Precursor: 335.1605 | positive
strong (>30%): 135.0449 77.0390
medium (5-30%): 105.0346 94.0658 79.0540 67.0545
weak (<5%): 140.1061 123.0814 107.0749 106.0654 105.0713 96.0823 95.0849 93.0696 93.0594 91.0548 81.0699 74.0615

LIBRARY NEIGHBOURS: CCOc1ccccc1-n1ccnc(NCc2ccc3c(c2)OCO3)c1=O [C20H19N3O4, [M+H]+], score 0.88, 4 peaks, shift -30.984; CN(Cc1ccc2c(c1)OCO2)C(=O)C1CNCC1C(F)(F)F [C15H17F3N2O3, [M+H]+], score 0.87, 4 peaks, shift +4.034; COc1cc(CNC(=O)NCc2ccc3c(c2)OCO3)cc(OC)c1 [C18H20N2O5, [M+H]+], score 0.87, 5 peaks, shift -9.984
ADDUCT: [M+H]+
FORMULA: C17H22N2O5
DIAGNOSTIC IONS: 135.0449 = methylenedioxybenzyl or methoxybenzoyl; 91.0548 = benzyl/tropylium; 77.0390 = phenyl
SMILES: O=C(NCc1ccc2c(c1)OCO2)NC1CCOC2(CCOC2)C1
INSTRUMENT: Bruker timsTOF Pro 2
COLLISION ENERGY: 60 eV
CCS: 176.9
